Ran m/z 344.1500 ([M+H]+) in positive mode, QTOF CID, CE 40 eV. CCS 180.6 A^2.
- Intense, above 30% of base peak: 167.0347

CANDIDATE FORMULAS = C19H21NO5 (+2.2 ppm), C14H22ClN5O3 (+4.7 ppm), C12H18FN7O4 (+6.7 ppm); 52 CHNOPSFCl formulas within 10 ppm
FORMULA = C19H21NO5
RDBE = 10
GROUPS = carboxylic acid; amide; benzene ring; morpholine; furan
SMILES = CCc1oc(C(=O)N2CC(C)OCC2c2ccccc2)cc1C(=O)O
